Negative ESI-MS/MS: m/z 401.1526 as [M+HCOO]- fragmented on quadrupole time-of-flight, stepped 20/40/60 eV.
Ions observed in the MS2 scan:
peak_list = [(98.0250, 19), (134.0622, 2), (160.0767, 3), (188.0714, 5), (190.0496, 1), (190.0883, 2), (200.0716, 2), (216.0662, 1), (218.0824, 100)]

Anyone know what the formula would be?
C20H21FN2O3
List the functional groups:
amide, lactam, alcohol, benzene ring, aryl fluoride
Structure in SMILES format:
Cc1ccc(N2CC(C(=O)NCc3cccc(CO)c3)CC2=O)c(F)c1
